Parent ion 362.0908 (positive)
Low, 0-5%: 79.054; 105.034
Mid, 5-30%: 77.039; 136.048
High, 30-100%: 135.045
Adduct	[M+H]+
Formula	C17H16ClN3O4
Fragments	135.045 C8H7O2+; 105.034 C7H5O+; 77.039 C6H5+
Smiles	NC(=O)c1cc(Cl)ccc1NCC(=O)NCc1ccc2c(c1)OCO2
Instrument	Bruker timsTOF Pro 2
Collision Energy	stepped 20/40/60 eV
Ccs	188.2
